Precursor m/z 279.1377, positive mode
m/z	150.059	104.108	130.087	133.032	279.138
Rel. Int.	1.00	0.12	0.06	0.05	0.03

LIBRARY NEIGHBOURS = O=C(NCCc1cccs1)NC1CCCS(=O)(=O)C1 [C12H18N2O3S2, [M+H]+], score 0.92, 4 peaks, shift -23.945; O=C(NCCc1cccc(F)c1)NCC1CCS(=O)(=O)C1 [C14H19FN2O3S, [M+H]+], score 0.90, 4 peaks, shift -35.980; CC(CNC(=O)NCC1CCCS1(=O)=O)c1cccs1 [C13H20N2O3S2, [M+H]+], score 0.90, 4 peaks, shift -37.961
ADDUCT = [M+H]+
FORMULA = C11H22N2O4S
PRECURSOR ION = C11H23N2O4S+
SMILES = CC(C)C(CO)NC(=O)NC1CCCS(=O)(=O)C1
NAME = 1-(1,1-dioxo-1lambda6-thian-3-yl)-3-[(2S)-1-hydroxy-3-methylbutan-2-yl]urea
INSTRUMENT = Bruker timsTOF Pro 2
COLLISION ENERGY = 20 eV
CCS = 166.7
